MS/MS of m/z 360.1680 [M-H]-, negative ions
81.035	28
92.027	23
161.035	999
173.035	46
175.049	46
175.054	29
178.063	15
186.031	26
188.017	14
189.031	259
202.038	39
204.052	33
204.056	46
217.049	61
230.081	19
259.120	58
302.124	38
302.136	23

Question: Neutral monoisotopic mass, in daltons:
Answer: 361.1750
Question: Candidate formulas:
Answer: C17H23N5O4 (+0.8 ppm), C12H26F3N5O2S (-1.8 ppm), C10H23ClF3N9 (+9.9 ppm); 52 CHNOPSFCl formulas within 10 ppm
Question: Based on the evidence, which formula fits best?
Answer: C17H23N5O4
Question: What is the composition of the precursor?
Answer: C17H22N5O4-
Question: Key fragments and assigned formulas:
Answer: 302.124 C14H16N5O3-, 259.120 C13H15N4O2-, 189.031 C9H5N2O3-, 173.035 C9H5N2O2-, 161.035 C8H5N2O2-
Question: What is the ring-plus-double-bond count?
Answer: 9
Question: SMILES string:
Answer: COc1cc2nc(CN3CCN(CC(N)=O)CC3)[nH]c(=O)c2cc1OC
Question: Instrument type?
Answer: Bruker timsTOF Pro 2
Question: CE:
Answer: 60 eV
Question: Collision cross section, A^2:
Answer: 194.5
